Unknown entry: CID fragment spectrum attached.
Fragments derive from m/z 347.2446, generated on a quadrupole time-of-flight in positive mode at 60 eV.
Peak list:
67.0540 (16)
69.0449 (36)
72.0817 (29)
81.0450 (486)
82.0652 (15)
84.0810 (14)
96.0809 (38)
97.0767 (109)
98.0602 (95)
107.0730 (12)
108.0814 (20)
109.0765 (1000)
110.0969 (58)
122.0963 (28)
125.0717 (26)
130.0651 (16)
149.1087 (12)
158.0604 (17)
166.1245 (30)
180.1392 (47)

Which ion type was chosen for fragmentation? [M+H]+
Mass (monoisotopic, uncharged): 346.2369
What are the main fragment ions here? 109.0765 C6H9N2+, 97.0767 C5H9N2+, 81.0450 C4H5N2+
Lost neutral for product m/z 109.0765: C13H22N2O2
Which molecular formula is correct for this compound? C19H30N4O2
Degrees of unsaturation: 7
Functional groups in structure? amide; secondary amine; piperidine; imidazole
Annotation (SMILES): CCn1ccnc1CN(C(=O)C1CCCOC1)C1CC12CCNCC2
